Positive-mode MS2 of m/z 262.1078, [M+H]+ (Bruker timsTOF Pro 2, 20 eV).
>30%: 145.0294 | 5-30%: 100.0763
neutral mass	261.1001
candidate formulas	C14H15NO4 (+1.6 ppm), C9H16ClN5O2 (+4.9 ppm), C8H16N5O3P (+5.5 ppm), C9H15F4NO3 (+6.6 ppm); 17 CHNOPSFCl formulas within 10 ppm
formula	C14H15NO4
fragments	145.0294 C9H5O2+, 100.0763 C5H10NO+
rdbe	8
smiles	CC(CCC(=O)O)NC(=O)c1coc2ccccc12
name	4-[(1-benzofuran-3-yl)formamido]pentanoic acid
